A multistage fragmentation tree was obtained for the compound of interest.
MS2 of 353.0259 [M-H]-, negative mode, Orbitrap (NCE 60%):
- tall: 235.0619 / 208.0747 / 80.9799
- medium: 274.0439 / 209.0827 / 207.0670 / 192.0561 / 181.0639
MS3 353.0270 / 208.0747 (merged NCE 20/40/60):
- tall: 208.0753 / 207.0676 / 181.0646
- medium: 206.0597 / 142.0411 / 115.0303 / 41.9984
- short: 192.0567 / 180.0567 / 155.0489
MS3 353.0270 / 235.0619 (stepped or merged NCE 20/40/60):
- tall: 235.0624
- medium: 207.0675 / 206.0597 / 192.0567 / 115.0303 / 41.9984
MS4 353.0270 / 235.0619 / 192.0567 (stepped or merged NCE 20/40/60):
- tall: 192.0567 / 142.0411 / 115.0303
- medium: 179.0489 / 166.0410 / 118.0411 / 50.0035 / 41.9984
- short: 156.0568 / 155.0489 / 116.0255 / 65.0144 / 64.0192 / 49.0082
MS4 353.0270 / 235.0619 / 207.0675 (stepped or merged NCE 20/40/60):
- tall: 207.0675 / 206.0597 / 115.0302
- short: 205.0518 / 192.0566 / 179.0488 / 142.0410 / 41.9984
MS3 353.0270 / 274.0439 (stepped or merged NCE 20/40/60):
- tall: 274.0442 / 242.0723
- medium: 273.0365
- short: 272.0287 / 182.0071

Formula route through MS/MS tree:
C17H10ClN4OS-, minus C5H2ClOS gives C12H8N4-
C17H10ClN4OS-, minus C4H3ClS gives C13H7N4O-, minus CHNO gives C12H6N3-
C17H10ClN4OS-, minus C4H3ClS gives C13H7N4O-, minus CO gives C12H7N4-
Molecular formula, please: C17H11ClN4OS. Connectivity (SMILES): O=C(Nc1ccc(-c2nc3ccncc3[nH]2)cc1)c1csc(Cl)c1.
